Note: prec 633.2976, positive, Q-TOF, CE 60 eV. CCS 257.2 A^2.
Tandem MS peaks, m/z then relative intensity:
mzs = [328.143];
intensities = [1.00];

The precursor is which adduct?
[2M+Na]+
Monoisotopic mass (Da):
305.1540
Suggest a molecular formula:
C16H20FN3O2
Ion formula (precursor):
C32H40F2N6NaO4+
